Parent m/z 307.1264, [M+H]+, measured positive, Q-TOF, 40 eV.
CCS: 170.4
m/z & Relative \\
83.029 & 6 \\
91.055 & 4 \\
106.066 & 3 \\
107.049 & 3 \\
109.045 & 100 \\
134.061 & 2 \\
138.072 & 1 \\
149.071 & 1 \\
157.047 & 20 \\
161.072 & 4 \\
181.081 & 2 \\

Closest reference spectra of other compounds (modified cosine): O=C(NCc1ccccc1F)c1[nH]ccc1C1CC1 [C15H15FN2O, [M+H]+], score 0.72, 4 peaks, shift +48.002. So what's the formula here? C16H16F2N2O2. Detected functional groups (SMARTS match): amide; aniline nitrogen; benzene ring. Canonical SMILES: Cc1ccc(NCc2ccccc2OC(F)F)cc1C(N)=O.
